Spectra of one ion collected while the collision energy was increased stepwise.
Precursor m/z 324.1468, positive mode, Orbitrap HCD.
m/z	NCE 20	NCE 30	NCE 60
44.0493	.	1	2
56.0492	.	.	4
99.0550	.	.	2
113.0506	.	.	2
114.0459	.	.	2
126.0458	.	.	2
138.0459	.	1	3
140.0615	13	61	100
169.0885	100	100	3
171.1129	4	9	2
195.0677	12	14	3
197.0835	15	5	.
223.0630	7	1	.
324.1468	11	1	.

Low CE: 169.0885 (C7H10FN4+) most intense. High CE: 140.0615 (C6H7FN3+) most intense.
Q: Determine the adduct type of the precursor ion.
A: [M+H]+
Q: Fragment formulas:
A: 197.0835 C8H10FN4O+, 195.0677 C8H8FN4O+, 169.0885 C7H10FN4+, 140.0615 C6H7FN3+
Q: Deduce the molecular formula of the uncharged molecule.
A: C14H18FN5O3
Q: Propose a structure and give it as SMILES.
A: c1nc(N2CCN(C(=O)NC3CCOCC3)CC2=O)ncc1F
